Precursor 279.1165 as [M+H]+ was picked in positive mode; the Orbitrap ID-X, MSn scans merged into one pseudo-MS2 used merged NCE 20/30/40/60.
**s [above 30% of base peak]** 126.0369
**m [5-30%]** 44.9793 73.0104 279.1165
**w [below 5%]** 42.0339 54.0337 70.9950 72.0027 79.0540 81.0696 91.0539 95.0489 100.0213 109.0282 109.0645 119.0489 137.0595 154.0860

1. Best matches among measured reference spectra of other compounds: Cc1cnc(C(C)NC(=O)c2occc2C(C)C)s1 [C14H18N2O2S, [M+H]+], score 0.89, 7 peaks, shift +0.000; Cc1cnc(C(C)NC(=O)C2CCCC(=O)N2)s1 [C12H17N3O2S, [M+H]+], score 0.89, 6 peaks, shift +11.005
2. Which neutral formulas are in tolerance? C14H18N2O2S (+1.2 ppm), C7H18N8S2 (-1.3 ppm), C12H20FO4P (+3.2 ppm); 13 CHNOPSFCl formulas within 5 ppm
3. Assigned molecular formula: C14H18N2O2S
4. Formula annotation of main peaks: 154.0860 C8H12NO2+; 137.0595 C8H9O2+; 126.0369 C6H8NS+
5. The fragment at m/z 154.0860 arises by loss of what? C6H7NS
6. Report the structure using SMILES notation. c1(C)csc(C(C)NC(=O)c2occc2C(C)C)n1
7. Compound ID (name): N-[1-(4-methyl-1,3-thiazol-2-yl)ethyl]-3-(propan-2-yl)furan-2-carboxamide
